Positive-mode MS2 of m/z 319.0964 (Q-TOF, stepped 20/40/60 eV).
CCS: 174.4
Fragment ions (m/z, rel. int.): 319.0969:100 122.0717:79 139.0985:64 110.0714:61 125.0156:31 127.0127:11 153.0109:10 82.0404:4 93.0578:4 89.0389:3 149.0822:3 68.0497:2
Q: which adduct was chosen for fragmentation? [M+H]+. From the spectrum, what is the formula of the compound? C15H15ClN4O2. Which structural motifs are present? amide; benzene ring; aryl chloride. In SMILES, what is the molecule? C1CCn2c1nnc2CNC(=O)C1Cc2cc(Cl)ccc2O1.
